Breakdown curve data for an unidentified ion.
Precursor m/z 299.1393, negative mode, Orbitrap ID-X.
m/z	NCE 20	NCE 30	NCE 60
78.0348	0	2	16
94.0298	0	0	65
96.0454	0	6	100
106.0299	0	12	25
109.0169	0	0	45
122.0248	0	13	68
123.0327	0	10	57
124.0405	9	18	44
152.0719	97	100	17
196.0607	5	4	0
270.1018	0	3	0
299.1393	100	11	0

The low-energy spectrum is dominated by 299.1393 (C17H19N2O3-), the high-energy spectrum by 96.0454 (C5H6NO-).
Give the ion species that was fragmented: [M-H]-
Exercise: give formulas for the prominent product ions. 152.0719 C8H10NO2-, 124.0405 C6H6NO2-, 123.0327 C6H5NO2-, 122.0248 C6H4NO2-, 106.0299 C6H4NO-, 96.0454 C5H6NO-, 94.0298 C5H4NO-, 78.0348 C5H4N-
Molecular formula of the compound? C17H20N2O3
Can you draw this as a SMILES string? C(=O)(Nc1ccccc1CC)c1cc(=O)c(OCC)cn1C
